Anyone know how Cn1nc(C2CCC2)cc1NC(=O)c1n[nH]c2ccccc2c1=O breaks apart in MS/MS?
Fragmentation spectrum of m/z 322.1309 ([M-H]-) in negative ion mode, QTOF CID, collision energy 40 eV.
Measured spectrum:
Large	145.040 294.101
Medium	117.046
Small	322.132
